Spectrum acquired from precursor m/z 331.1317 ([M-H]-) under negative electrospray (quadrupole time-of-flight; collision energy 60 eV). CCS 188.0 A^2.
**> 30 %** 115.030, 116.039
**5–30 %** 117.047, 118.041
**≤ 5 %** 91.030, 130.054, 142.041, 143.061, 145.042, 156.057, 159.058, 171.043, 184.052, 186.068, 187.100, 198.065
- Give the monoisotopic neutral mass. 332.1386
- Molecular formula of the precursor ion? C18H15N6O-
- What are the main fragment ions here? 117.047 C7H5N2-, 116.039 C7H4N2-, 115.030 C7H3N2-
- Annotate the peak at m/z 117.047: C7H5N2-
- Precursor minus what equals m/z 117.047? C11H10N4O
- Candidate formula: C18H16N6O
- In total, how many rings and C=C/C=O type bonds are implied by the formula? 14
- What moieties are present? amide, aniline nitrogen, nitrile, benzene ring, pyridine, piperazine, imidazole
- Top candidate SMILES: N#Cc1ccc(N2CCN(C(=O)c3ccc4[nH]cnc4c3)CC2)nc1
- State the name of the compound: 6-[4-(1H-1,3-benzodiazole-5-carbonyl)piperazin-1-yl]pyridine-3-carbonitrile
